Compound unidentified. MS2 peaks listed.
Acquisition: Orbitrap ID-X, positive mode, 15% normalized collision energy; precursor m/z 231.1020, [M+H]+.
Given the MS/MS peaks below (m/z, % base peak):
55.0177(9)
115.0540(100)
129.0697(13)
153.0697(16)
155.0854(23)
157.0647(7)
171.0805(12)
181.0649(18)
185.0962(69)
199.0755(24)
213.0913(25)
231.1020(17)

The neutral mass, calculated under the [M+H]+ assumption, is 231.1020 - 1.0073 = 230.0947 Da.
At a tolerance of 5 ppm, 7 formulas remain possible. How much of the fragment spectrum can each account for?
C6H16ClFN4O2 +0.6 ppm, 41%
C5H16FN4O3P +1.4 ppm, 62%
C14H14O3 +1.9 ppm, 94%
C14H14O3 is favoured by the fragmentation data (+1.9 ppm; RDBE 8).
Top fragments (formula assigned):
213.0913 C14H13O2+, loss of water (H2O)
199.0755 C13H11O2+, loss of methanol (CH4O)
185.0962 C13H13O+, loss of formic acid (or H2O + CO) (CH2O2)
155.0854 C12H11+, loss of C2H4O3
115.0540 C9H7+, loss of C5H8O3
Fragment-to-structure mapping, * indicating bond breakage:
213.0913 *C(=O)C=C(CC(*)C=Cc1ccccc1)OC
199.0755 *C1=CC(=O)OC(C=Cc2ccccc2)C1
185.0962 *C=C(CC(*)C=Cc1ccccc1)OC
115.0540 *C(*)C=Cc1ccccc1
Classification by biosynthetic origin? Shikimates and Phenylpropanoids / Styrylpyrones / Kavalactones and derivatives
Identification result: Kawain (C14H14O3) with SMILES COC1=CC(=O)OC(C=Cc2ccccc2)C1.
